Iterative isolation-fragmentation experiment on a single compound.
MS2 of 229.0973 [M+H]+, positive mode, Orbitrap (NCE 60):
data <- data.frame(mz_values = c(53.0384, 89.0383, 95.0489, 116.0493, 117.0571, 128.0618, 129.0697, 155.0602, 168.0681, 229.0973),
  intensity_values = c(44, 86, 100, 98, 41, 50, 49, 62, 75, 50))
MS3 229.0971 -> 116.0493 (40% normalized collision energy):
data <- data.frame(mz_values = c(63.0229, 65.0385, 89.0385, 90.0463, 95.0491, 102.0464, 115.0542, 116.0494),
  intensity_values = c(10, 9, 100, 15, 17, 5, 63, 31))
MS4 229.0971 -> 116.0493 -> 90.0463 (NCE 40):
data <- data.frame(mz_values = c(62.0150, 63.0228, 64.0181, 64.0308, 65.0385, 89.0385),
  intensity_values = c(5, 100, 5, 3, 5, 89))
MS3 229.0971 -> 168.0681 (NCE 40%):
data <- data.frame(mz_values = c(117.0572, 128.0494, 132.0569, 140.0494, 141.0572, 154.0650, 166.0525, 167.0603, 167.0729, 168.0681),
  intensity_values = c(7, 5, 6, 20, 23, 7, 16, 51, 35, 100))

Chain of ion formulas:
C13H13N2O2+ -(C2H5O2)-> C11H8N2+
{"formula": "C13H12N2O2", "smiles": "O=C(O)c1cc(C2CC2)nn1-c1ccccc1"}
